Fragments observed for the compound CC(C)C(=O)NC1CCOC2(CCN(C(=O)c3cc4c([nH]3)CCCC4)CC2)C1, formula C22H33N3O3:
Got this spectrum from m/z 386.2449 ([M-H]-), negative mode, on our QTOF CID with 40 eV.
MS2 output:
386.2447; 719 C22H32N3O3-,
316.2027; 43 C18H26N3O2-,
299.1762; 342 C18H23N2O2-,
281.1659; 49 C18H21N2O-,
269.1655; 215 C17H21N2O-,
243.1509; 879 C15H19N2O-,
239.1760; 948 C13H23N2O2-,
180.1415; 32,
163.0876; 1000 C9H11N2O-,
145.0775; 75 C9H9N2-,
120.0816; 241 C8H10N-,
112.0767; 31 C6H10NO-,
87.0454; 33,
86.0613; 435 C4H8NO-
Collision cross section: 194.5
